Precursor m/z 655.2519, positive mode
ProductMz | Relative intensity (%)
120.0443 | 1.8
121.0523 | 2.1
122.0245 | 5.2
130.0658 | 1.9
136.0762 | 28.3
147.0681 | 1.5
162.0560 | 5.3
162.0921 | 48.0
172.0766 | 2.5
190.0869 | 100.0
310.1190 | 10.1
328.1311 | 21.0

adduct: [2M+H]+
formula: C17H17N3O4
smiles: COc1ccccc1N1CCC(NC(=O)c2cc[nH]c(=O)c2)C1=O
instrument: Bruker timsTOF Pro 2
collision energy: 60 eV
ccs: 252.1
